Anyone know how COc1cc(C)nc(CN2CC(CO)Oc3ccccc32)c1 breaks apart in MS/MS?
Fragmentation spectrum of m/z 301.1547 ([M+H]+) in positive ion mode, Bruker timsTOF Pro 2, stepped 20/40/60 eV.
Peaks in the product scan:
(93.0578, 2%) (94.0656, 8%) (106.0656, 5%) (107.0731, 4%) (108.0811, 5%) (109.0527, 8%) (120.0448, 13%) (122.0605, 3%) (134.0604, 7%) (136.0761, 6%) (137.0839, 56%) (146.0604, 6%) (165.0790, 19%) (243.1139, 2%) (301.1560, 100%)
CCS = 167.2
